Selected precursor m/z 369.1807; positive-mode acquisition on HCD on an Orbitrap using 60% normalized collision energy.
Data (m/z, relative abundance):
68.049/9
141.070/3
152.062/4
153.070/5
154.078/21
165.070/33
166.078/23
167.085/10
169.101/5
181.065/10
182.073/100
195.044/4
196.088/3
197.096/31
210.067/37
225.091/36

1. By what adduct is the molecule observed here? [M+H]+
2. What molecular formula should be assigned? C21H24N2O4
3. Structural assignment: COc1ccc(-c2ccccc2C)c(C(=O)N2CC(O)C(CC(N)=O)C2)c1
